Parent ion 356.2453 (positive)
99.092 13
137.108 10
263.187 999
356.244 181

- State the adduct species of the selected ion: [M+H]+
- Formula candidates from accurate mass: C20H29N5O (+2.3 ppm), C18H34N3O2P (-2.4 ppm), C16H34FNO6 (+2.8 ppm), C19H34ClN3O (-2.9 ppm); 18 CHNOPSFCl formulas within 10 ppm
- Elemental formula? C20H29N5O
- Fragmentation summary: 263.187 C14H23N4O+
- rdbe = 9
- Identify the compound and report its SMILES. CCn1nc(C)c(CC(=O)N2CCN(CCc3ccncc3)CC2)c1C
- Which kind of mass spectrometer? Bruker timsTOF Pro 2
- Collision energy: 20 eV
- Collision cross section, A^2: 176.4
